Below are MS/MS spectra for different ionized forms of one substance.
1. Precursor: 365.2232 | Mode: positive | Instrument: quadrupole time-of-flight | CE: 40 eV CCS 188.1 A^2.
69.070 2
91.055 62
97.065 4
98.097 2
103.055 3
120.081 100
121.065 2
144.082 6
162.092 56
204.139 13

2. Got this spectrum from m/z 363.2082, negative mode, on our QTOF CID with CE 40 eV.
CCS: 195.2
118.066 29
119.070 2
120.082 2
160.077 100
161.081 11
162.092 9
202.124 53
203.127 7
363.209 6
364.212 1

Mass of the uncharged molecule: 364.2159 from 365.2232 as [M+H]+, 364.2155 from 363.2082 as [M-H]-.
1. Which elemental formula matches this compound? C23H28N2O2
2. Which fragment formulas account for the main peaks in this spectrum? from the [M+H]+ precursor, 204.139 C13H18NO+; 162.092 C10H12NO+; 144.082 C10H10N+; 120.081 C8H10N+; 91.055 C7H7+
3. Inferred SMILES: CC(=O)Nc1cccc(C(C)N(Cc2ccccc2)C(=O)C2CCCC2)c1
